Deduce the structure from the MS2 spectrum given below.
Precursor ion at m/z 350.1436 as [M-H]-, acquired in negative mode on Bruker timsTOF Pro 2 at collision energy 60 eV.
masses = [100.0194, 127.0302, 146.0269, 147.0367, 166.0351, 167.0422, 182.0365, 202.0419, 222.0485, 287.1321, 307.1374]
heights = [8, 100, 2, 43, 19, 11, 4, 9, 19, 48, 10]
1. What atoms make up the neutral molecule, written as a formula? C16H19F2N5O2
2. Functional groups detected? amide, urea, benzene ring, piperidine, imidazole
3. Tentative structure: c1(C(F)F)nc2cc(C(=O)NCC3CCCN(C(N)=O)C3)ccc2[nH]1
